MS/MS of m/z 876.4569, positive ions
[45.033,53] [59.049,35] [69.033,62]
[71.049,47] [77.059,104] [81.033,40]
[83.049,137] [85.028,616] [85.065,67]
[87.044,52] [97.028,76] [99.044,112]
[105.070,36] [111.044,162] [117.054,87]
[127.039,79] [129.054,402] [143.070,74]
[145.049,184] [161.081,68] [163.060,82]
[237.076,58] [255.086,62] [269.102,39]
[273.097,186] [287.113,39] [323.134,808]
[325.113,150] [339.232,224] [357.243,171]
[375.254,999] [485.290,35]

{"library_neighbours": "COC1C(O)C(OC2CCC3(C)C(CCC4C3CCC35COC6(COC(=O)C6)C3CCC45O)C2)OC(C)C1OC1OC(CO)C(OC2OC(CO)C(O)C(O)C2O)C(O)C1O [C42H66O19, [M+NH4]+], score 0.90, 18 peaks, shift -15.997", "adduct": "[M+NH4]+", "formula": "C42H66O18", "class": "Lipids and lipid-like molecules > Steroids and steroid derivatives > Steroid lactones", "np_class": "Terpenoids / Steroids", "smiles": "O1C(COC2OC(CO)C(O)C(O)C2O)C(O)C(O)C(O)C1OC1C(C)OC(OC2CCC3(C)C(CCC4C3CCC3(C)C(C5=CC(=O)OC5)CCC43O)C2)C(O)C1OC", "name": "Thevetin B", "main_genus": "Thevetia", "instrument": "Orbitrap ID-X", "collision_energy": "merged NCE 15/20/60"}
